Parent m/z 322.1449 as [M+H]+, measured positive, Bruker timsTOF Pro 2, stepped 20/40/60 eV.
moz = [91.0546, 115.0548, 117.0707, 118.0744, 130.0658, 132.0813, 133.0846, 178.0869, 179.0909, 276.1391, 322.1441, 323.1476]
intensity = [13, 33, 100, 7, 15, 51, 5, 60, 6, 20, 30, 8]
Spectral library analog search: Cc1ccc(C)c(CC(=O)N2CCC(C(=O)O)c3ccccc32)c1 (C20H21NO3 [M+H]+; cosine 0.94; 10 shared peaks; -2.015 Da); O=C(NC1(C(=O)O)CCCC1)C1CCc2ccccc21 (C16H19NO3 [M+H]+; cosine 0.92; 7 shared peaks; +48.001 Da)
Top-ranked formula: C20H19NO3
What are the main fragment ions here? 276.1391 C19H18NO+, 178.0869 C10H12NO2+, 132.0813 C9H10N+, 117.0707 C9H9+, 115.0548 C9H7+
Which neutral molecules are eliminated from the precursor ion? CH2O2 (formic acid (or H2O + CO)) to 276.1391
Any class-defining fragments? 91.0546 = benzyl/tropylium
Unsaturation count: 12
SMILES: O=C(O)C1CN(C(=O)C2Cc3ccccc3C2)Cc2ccccc21
